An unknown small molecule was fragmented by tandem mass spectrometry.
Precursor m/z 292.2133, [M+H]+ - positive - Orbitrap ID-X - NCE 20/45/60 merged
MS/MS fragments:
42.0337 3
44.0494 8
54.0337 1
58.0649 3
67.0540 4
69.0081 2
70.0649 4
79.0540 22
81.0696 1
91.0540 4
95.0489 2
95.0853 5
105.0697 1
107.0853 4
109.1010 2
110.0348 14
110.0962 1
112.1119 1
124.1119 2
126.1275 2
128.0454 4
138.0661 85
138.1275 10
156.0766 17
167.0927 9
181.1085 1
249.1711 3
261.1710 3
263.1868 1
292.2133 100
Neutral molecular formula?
C15H25N5O
Resolved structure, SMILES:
CCn1nc(C)c(C(=O)N2CCC3(CCCN3C)CC2)n1
